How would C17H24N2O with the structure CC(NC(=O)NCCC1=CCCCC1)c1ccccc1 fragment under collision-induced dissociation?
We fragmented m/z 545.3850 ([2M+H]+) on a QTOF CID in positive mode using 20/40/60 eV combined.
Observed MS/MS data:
strong (>30%): 273.1966
medium (5-30%): 105.0703 109.1015 126.1285
weak (<5%): 169.1345 177.1029
Collision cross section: 245.1
